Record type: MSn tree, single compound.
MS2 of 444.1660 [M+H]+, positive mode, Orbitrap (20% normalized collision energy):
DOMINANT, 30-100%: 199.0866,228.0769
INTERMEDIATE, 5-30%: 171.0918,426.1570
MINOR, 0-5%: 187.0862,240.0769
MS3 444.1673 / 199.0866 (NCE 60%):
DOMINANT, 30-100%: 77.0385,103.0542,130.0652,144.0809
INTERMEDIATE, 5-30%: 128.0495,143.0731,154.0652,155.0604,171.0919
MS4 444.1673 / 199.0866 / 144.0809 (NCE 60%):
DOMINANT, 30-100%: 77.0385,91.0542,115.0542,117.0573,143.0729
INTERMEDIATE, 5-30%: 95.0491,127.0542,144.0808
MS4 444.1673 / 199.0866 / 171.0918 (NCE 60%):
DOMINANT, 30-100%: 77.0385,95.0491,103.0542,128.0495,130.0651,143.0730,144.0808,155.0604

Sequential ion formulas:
C24H22N5O4+, minus C12H11N3O3 gives C12H11N2O+, minus C2HNO gives C10H10N+
C24H22N5O4+, minus C12H11N3O3 gives C12H11N2O+, minus CO gives C11H11N2+
Formula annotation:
C24H21N5O4
Structural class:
Organoheterocyclic compounds > Diazanaphthalenes > Benzodiazines
Which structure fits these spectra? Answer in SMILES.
CC1C(=O)N2c3ccccc3C3(O)CC4C(=O)NC(C)(c5nc6ccccc6c(=O)n54)N1C23
What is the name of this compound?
BRD-K35234321-001-01-9
